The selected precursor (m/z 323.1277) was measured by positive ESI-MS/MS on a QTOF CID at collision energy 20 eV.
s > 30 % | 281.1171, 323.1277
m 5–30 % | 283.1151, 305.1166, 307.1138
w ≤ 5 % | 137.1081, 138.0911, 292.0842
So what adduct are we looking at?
[M+H]+
Empirical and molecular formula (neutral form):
C15H19ClN4O2
Give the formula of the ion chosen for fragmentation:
C15H20ClN4O2+
Which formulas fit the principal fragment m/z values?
305.1166 C15H18ClN4O+; 292.0842 C14H15ClN3O2+; 281.1171 C13H18ClN4O+; 138.0911 C8H12NO+; 137.1081 C8H13N2+
Inferred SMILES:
CN1CC2CCC(CC1=O)N2C(=O)c1[nH]nc(C2CC2)c1Cl
